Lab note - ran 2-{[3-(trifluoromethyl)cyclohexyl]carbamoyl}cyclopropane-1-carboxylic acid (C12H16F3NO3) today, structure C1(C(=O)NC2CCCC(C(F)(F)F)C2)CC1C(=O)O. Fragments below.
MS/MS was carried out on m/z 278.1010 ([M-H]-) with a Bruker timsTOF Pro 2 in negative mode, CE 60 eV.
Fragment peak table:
[68.996, 0.68], [83.050, 0.05], [84.046, 1.00], [91.038, 0.04], [104.050, 0.16], [106.067, 0.08], [110.025, 0.06], [110.063, 0.05], [124.056, 0.13], [132.045, 0.05]
[136.076, 0.03], [234.116, 0.04]
